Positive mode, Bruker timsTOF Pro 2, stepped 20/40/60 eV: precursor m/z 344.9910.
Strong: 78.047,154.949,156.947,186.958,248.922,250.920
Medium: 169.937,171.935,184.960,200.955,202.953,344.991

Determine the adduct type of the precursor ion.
[M+H]+
Chemical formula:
C12H13BrN2O3S
SMILES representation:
COc1cc(S(=O)(=O)n2nc(C)cc2C)ccc1Br
